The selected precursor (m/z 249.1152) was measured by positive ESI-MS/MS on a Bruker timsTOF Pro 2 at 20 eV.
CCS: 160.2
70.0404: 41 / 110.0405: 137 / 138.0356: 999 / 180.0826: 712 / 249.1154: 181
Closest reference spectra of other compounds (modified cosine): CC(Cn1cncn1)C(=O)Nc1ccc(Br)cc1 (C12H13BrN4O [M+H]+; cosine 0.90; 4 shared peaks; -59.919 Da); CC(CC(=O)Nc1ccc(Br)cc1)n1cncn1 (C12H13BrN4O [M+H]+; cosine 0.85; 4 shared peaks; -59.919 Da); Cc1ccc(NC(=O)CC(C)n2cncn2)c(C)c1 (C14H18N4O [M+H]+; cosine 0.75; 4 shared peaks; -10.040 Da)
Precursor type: [M+H]+
What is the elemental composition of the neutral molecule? C12H13FN4O
Deduce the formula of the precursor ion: C12H14FN4O+
Determine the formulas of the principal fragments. 180.0826 C10H11FNO+; 138.0356 C7H5FNO+; 110.0405 C6H5FN+; 70.0404 C2H4N3+
What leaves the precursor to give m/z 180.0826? C2H3N3
What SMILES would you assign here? CC(CC(=O)Nc1ccc(F)cc1)n1cncn1
